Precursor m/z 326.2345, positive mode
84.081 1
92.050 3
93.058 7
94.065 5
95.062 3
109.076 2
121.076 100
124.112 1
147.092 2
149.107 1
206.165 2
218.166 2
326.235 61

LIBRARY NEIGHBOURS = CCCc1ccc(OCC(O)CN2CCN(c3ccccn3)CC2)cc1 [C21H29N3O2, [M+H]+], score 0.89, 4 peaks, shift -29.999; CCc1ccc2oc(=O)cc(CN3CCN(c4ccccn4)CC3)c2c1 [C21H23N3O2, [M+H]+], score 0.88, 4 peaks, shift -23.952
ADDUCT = [M+H]+
FORMULA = C19H27N5
RDBE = 9
SMILES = C1CCN(C2CC2)C(c2ccnn2C)C1CNc1ccnc(C)c1
INSTRUMENT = Bruker timsTOF Pro 2
COLLISION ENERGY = 20/40/60 eV combined
CCS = 179.8
